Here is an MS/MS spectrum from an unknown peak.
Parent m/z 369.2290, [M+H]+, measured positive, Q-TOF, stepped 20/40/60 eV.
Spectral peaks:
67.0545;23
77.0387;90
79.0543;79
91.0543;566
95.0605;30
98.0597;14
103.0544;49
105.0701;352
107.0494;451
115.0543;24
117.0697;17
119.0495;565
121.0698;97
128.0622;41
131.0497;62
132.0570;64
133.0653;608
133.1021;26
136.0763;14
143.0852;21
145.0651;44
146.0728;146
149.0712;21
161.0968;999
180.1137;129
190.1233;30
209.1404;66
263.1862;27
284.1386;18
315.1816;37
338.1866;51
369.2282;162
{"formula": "C21H28N4O2", "smiles": "CN1C(=O)CC(CNCc2ccccc2OCC2CC2)C1c1cnn(C)c1"}
